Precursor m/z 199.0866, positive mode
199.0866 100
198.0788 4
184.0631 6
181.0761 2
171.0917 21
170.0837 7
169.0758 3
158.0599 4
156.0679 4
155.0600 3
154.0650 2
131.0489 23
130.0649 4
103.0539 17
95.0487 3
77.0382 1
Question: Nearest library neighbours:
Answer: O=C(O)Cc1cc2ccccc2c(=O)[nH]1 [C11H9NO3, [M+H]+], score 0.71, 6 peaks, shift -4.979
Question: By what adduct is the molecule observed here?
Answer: [M+H]+
Question: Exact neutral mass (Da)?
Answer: 198.0793
Question: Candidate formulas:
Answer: C12H10N2O (+0.1 ppm), C4H12ClFN6 (-1.4 ppm)
Question: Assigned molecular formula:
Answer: C12H10N2O
Question: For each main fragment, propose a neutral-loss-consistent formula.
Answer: 184.0631 C11H8N2O+; 171.0917 C11H11N2+; 170.0837 C11H10N2+
Question: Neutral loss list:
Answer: CH3 (a methyl radical) to 184.0631, CO (carbon monoxide) to 171.0917
Question: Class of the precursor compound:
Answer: Alkaloids and derivatives / Harmala alkaloids
Question: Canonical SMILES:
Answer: Cc1[nH]ccc2c1[nH]c1cc(=O)ccc12
Question: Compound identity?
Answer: Harmol
Question: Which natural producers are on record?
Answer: Peganum harmala, Passiflora incarnata, Passiflora sexflora, Passiflora macrophylla and 5 more
Question: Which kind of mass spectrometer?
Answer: Orbitrap ID-X
Question: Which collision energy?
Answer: stepped or merged NCE 20/60/75
